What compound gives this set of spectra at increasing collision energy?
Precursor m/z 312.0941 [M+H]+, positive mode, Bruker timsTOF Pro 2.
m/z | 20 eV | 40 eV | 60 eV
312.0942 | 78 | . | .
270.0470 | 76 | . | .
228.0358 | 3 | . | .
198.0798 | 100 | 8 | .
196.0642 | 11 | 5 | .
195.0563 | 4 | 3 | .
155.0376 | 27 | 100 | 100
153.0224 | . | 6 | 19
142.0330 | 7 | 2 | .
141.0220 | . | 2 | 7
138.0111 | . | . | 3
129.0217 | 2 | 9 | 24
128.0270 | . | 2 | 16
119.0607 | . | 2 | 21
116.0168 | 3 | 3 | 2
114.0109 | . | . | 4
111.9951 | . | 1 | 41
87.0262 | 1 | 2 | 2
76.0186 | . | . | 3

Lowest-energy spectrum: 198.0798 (C9H13ClN3+) on top. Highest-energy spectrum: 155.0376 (C7H8ClN2+) on top.
Question: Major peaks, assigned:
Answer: 270.0470 C11H13ClN3OS+, 198.0798 C9H13ClN3+, 196.0642 C9H11ClN3+, 155.0376 C7H8ClN2+, 153.0224 C7H6ClN2+, 129.0217 C5H6ClN2+, 119.0607 C7H7N2+, 111.9951 C5H3ClN+
Question: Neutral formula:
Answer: C14H18ClN3OS
Question: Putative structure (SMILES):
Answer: C=CCSCC(=O)N1CCN(c2ncccc2Cl)CC1
